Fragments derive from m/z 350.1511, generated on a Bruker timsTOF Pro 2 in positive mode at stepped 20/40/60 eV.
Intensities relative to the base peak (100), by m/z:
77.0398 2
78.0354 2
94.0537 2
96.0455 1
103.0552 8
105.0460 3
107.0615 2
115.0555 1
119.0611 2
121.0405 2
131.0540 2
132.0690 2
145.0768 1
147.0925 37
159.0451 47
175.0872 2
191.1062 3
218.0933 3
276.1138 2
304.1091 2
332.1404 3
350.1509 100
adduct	[M+H]+
neutral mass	349.1426
candidate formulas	C10H17F6N7 (-3.3 ppm), C20H19N3O3 (+3.4 ppm), C12H24ClN7OS (-3.8 ppm), C17H23N3O3S (-6.3 ppm), C10H20ClF4N7 (+9.6 ppm); 62 CHNOPSFCl formulas within 10 ppm
formula	C20H19N3O3
fragments	332.1404 C20H18N3O2+; 218.0933 C11H12N3O2+; 159.0451 C10H7O2+; 147.0925 C9H11N2+; 105.0460 C6H5N2+; 103.0552 C8H7+
neutral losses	H2O (water) to 332.1404
smiles	Cc1c(C(=O)NC2CCCN(c3cccnc3)C2=O)oc2ccccc12
name	3-methyl-N-[2-oxo-1-(pyridin-3-yl)piperidin-3-yl]-1-benzofuran-2-carboxamide
